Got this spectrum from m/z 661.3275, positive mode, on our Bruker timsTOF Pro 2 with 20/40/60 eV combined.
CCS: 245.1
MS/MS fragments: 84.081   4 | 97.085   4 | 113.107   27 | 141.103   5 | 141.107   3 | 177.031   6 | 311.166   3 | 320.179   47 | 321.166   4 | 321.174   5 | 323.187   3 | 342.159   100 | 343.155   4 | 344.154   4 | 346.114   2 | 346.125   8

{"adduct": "[2M+Na]+", "formula": "C17H22FN3O2", "groups": "lactam; urea; benzene ring; piperazine; aryl fluoride", "smiles": "O=C(NCCCc1cccc(F)c1)N1CCN(C2CC2)C(=O)C1"}
